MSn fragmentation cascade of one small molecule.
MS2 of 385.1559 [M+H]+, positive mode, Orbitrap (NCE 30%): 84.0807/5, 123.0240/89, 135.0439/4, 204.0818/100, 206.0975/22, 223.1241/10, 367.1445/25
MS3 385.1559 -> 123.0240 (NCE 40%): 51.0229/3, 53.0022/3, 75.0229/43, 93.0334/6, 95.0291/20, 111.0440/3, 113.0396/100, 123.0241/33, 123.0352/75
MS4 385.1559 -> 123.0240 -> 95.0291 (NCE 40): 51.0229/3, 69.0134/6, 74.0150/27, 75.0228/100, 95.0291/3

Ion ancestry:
C21H22FN2O4+ -(C14H18N2O3)-> C7H4FO+ -(CO)-> C6H4F+
1. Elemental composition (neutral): C21H21FN2O4
2. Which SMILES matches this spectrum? O=C(Cc1cccc(C(=O)O)c1)NC1CCN(C(=O)c2ccccc2F)CC1
